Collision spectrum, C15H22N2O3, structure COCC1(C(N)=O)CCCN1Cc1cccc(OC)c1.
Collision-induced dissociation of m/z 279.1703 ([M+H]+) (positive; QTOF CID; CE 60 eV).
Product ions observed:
65.039: 11 C5H5+
77.039: 31 C6H5+
78.046: 37 C6H6+
91.054: 100 C7H7+
106.042: 13 C7H6O+
121.065: 64 C8H9O+
